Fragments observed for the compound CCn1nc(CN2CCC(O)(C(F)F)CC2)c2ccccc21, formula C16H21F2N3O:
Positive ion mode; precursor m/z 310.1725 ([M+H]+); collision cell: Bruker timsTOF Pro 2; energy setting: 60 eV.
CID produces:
large:
131.061
medium:
77.039, 104.050, 159.093
small:
103.055
